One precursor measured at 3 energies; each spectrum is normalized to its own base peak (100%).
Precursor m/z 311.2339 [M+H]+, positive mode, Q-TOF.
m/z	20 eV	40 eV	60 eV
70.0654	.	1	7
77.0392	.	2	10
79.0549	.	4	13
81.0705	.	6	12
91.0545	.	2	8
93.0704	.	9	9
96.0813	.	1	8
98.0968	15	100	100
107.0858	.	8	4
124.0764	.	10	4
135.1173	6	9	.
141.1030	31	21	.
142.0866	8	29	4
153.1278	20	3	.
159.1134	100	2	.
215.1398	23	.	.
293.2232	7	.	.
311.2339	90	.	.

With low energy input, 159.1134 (C7H15N2O2+) is the prominent product ion; with high energy input, 98.0968 (C6H12N+) is.
{"fragments": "215.1398 C10H19N2O3+, 159.1134 C7H15N2O2+, 153.1278 C10H17O+, 142.0866 C7H12NO2+, 141.1030 C7H13N2O+, 124.0764 C7H10NO+, 98.0968 C6H12N+, 81.0705 C6H9+", "formula": "C17H30N2O3", "smiles": "CC1(O)CCCN(C(=O)NC2CCOC3(CCCCC3)C2)C1"}
